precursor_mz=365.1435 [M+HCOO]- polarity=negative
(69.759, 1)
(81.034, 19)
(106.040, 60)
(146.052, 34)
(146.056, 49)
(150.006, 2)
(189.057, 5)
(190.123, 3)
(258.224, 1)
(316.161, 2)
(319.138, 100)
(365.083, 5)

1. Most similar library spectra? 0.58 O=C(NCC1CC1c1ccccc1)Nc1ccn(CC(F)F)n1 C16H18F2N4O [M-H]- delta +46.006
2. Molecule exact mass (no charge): 320.1449
3. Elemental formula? C16H18F2N4O
4. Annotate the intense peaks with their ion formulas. 319.138 C16H17F2N4O-, 146.052 C5H6F2N3-, 106.040 C5H4N3-
5. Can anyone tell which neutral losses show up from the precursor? CH2O2 (formic acid from the adduct) to 319.138
6. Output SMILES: CC1(NC(=O)Nc2ccn(CC(F)F)n2)Cc2ccccc2C1
7. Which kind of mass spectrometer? Bruker timsTOF Pro 2
8. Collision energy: stepped 20/40/60 eV
9. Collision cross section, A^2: 192.5
